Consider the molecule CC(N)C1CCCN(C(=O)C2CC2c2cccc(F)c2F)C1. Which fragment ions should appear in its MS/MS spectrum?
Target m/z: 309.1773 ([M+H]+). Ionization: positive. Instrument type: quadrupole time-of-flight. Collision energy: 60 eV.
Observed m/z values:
112.1126 = 93 = C7H14N+; 123.0230 = 43; 127.0358 = 578 = C7H5F2+; 131.0505 = 44 = C9H7O+; 133.0454 = 1000 = C9H6F+; 143.0297 = 230 = C10H4F+; 151.0362 = 245 = C9H5F2+; 153.0518 = 257 = C9H7F2+; 163.0363 = 972 = C10H5F2+; 180.0387 = 88 = C10H6F2O+; 181.0465 = 52 = C10H7F2O+; 191.0417 = 97
